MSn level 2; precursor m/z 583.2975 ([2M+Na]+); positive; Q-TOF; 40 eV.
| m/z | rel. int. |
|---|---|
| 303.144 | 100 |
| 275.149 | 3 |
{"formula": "C13H20N4O3", "fragments": "303.144 C13H20N4NaO3+"}
